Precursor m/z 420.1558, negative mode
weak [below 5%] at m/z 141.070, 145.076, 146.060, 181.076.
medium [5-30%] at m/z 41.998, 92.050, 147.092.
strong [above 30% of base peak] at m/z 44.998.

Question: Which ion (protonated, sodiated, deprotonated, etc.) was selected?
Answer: [M+HCOO]-
Question: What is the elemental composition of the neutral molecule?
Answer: C22H21N3O3
Question: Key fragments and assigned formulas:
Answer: 92.050 C6H6N-; 44.998 CHO2-; 41.998 CNO-
Question: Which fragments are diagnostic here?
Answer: 41.998 = cyanate
Question: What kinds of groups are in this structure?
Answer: urea; carbamate; benzene ring
Question: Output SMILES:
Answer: c1cc(CNC(=O)NCC2CN(c3ccccc3)C(=O)O2)c2ccccc2c1
Question: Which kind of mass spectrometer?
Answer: Orbitrap ID-X
Question: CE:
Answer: 60% (normalized)
